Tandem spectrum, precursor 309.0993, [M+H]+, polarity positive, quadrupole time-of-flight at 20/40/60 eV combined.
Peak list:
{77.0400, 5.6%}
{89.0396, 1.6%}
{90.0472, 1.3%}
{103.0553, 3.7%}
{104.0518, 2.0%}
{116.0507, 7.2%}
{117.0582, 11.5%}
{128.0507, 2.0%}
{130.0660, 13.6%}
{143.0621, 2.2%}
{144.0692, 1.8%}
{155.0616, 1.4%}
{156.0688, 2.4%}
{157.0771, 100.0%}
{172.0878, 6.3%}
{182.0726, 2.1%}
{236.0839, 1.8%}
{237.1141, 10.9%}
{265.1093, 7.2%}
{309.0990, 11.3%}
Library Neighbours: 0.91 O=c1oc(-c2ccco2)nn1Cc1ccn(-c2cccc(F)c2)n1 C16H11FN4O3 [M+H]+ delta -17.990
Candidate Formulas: C16H12N4O3 (+3.5 ppm), C9H20F3N2O2PS (-4.9 ppm), C11H18FN2O5P (-5.6 ppm); 55 CHNOPSFCl formulas within 10 ppm
Formula: C16H12N4O3
Fragments: 265.1093 C15H13N4O+, 157.0771 C10H9N2+, 77.0400 C6H5+
Diagnostic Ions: 77.0400 = phenyl
Smiles: O=c1oc(-c2ccco2)nn1Cc1ccn(-c2ccccc2)n1
Name: 5-(furan-2-yl)-3-[(1-phenyl-1H-pyrazol-3-yl)methyl]-2,3-dihydro-1,3,4-oxadiazol-2-one
